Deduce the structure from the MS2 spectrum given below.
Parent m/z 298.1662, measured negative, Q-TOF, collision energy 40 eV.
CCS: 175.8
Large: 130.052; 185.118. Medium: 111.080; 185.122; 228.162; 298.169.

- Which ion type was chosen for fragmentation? [M-H]-
- What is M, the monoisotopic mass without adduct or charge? 299.1733
- Molecular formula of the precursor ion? C15H24NO5-
- Peak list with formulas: 228.162 C12H22NO3-, 185.122 C13H15N-, 185.118 C10H17O3-, 130.052 C5H8NO3-
- Composition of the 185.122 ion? C13H15N-
- If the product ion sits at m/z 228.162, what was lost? C3H2O2
- Molecular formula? C15H25NO5
- Unsaturation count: 4
- Structural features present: carboxylic acid, amide, morpholine
- Deduced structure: CC(OC1CCCCCC1)C(=O)N1CCOC(C(=O)O)C1
